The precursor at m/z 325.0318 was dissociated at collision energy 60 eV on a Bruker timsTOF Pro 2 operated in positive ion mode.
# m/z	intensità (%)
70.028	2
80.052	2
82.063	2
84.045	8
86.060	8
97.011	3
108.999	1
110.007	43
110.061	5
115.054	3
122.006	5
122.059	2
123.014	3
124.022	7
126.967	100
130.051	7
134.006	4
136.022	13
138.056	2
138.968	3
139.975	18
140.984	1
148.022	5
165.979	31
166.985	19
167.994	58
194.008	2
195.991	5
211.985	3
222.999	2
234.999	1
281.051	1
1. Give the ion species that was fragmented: [M+H]+
2. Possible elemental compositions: C13H12N2O4S2 (+2.1 ppm), C18H6F2O4 (+3.4 ppm), C11H9FN6OS2 (-5.6 ppm), C8H18FO6PS2 (-6.5 ppm); 106 CHNOPSFCl formulas within 10 ppm
3. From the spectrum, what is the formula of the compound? C13H12N2O4S2
4. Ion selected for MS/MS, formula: C13H13N2O4S2+
5. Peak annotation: 195.991 C8H6NOS2+; 167.994 C7H6NS2+; 165.979 C7H4NS2+; 130.051 C5H8NO3+; 86.060 C4H8NO+; 84.045 C4H6NO+
6. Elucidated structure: O=C(O)C1COCCN1C(=O)c1cnc(-c2cccs2)s1
